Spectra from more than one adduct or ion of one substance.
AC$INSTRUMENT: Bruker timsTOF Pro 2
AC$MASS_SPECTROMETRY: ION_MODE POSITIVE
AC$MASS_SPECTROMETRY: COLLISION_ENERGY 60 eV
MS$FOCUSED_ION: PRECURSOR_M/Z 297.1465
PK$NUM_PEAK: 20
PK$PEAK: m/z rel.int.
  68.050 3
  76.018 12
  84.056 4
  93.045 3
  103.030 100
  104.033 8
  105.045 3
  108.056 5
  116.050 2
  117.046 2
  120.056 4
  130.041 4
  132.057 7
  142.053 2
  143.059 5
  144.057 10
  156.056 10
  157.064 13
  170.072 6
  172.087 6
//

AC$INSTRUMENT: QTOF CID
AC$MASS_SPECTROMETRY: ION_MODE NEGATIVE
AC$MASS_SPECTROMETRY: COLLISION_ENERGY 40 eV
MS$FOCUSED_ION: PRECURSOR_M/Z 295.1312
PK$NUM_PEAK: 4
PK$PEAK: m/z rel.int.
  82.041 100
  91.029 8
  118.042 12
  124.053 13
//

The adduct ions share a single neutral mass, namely 296.1392 from 297.1465 as [M+H]+, 296.1385 from 295.1312 as [M-H]-.
So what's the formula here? C15H16N6O. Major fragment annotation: from the [M-H]- precursor, 124.053 C5H6N3O-, 118.042 C6H4N3-, 91.029 C5H3N2-, 82.041 C3H4N3-. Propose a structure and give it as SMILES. CC(=O)Nc1ccn(C2CCN(c3cccc(C#N)n3)C2)n1.
